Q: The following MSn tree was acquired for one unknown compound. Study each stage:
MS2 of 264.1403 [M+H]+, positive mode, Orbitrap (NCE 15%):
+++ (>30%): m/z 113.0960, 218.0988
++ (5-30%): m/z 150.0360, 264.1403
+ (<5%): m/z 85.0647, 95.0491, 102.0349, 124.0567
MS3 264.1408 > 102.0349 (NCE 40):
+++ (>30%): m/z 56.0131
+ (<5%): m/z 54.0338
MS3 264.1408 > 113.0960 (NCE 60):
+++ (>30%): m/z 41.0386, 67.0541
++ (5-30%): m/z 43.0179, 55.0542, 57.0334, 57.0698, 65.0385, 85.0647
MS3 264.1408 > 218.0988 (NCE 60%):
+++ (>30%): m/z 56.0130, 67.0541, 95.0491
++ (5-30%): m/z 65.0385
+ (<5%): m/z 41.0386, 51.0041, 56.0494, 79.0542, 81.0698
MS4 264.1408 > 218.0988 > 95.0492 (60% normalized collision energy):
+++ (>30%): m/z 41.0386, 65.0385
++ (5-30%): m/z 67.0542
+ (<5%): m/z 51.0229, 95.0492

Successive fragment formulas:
C12H20F2NO3+ -(C8H15FO2)-> C4H5FNO+
C12H20F2NO3+ -(C5H7F2NO2)-> C7H13O+
C12H20F2NO3+ -(C2H6O)-> C10H14F2NO2+ -(C4H7F2NO)-> C6H7O+
Q: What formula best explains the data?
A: C12H19F2NO3
Q: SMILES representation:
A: CCOC1(C(=O)N2CC(OC(F)F)C2)CCCC1
